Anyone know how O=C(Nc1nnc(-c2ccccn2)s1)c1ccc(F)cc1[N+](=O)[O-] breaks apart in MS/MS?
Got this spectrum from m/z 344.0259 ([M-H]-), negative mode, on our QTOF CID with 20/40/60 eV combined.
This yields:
minor (0-5%): m/z 134.0287, 114.0231
intermediate (5-30%): m/z 140.0154
dominant (30-100%): m/z 344.0261, 208.0170, 110.0174
CCS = 176.4
